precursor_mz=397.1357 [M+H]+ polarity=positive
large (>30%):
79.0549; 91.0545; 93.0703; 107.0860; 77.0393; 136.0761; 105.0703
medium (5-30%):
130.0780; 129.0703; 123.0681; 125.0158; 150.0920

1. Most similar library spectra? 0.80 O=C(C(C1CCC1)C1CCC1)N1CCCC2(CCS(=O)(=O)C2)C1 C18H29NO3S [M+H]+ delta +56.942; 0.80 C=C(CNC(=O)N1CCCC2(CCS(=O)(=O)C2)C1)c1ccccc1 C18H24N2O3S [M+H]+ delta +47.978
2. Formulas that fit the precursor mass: C19H25ClN2O3S (+2.5 ppm), C25H20N2OS (-3.1 ppm), C13H23F2N6O2PS (-6.2 ppm), C23H25O2PS (-7.2 ppm), C14H21N8O2PS (+9.7 ppm); 168 CHNOPSFCl formulas within 10 ppm
3. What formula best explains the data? C19H25ClN2O3S
4. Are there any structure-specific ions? 125.0158 = chlorobenzyl; 77.0393 = phenyl
5. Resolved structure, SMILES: O=C(NCC1(c2cccc(Cl)c2)CC1)N1CCCC2(CCS(=O)(=O)C2)C1
6. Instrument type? Bruker timsTOF Pro 2
7. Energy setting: 60 eV
8. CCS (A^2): 181.2
